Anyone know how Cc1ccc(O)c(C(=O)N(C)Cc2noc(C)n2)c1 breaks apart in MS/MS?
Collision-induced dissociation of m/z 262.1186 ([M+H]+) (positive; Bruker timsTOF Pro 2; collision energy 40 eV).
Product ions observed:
```
77.039   23 "C6H5+"
79.055   10 "C6H7+"
107.049   27 "C7H7O+"
128.083   3 "C5H10N3O+"
135.045   100 "C8H7O2+"
```
